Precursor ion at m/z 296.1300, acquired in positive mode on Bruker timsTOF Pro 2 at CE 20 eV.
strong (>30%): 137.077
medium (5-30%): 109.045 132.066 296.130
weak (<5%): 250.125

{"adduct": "[M+H]+", "neutral_mass": "295.1220", "formula": "C15H18FNO4", "groups": "carboxylic acid; amide; benzene ring; morpholine; aryl fluoride", "smiles": "CC(C)(C(=O)N1CCOC(C(=O)O)C1)c1ccccc1F"}
